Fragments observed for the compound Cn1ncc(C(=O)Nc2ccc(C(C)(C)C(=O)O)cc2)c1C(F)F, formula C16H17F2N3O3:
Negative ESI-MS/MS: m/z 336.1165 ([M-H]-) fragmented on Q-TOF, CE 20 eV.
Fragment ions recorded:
strong (>30%): 292.127 [C15H16F2N3O-] 252.114 [C15H14N3O-]
medium (5-30%): 272.122
weak (<5%): 272.115 224.122 222.102 [C14H12N3-]
Ion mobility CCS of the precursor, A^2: 189.9
